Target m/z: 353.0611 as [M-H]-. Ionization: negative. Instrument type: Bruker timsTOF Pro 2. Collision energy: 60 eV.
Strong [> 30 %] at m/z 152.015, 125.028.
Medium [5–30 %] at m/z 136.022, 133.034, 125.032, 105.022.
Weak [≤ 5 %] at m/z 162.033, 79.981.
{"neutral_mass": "354.0686", "precursor_ion": "C15H14FN2O5S-", "fragments": "152.015 C7H3FNO2-, 105.022 C6H3NO-, 79.981 H2NO2S-", "formula": "C15H15FN2O5S", "rdbe": "9", "groups": "amide, sulfonamide, benzene ring, furan, aryl fluoride", "smiles": "NS(=O)(=O)c1cc(C(=O)Nc2ccc(F)cc2OCC2CC2)co1"}
